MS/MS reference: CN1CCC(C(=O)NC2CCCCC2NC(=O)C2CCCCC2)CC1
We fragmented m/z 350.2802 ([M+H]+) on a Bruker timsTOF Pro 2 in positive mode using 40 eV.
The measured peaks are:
83.087 2 C6H11+ / 98.098 13 C6H12N+ / 108.082 6 C7H10N+ / 126.092 100 C7H12NO+ / 128.108 2 C7H14NO+ / 208.170 5 C13H22NO+ / 350.281 2 C20H36N3O2+
